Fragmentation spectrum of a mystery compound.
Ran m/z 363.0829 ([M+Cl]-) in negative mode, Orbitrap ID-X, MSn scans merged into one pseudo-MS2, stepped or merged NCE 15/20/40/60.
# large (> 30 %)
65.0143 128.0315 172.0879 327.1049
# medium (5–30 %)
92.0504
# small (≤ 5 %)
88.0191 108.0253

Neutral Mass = 328.1136
Precursor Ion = C17H14ClF2N4O-
Fragments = 327.1049 C17H13F2N4O-, 172.0879 C10H10N3-, 128.0315 C6H4F2N-, 92.0504 C6H6N-, 88.0191 C6H2N-
Neutral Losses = ClH (hydrogen chloride) to 327.1049
Formula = C17H14F2N4O
Rdbe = 12
Class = Pyrazoles
Groups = urea; benzene ring; pyrazole; aryl fluoride
Smiles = c1ccccc1-n1nc(C)cc1NC(=O)Nc1ccc(F)c(F)c1
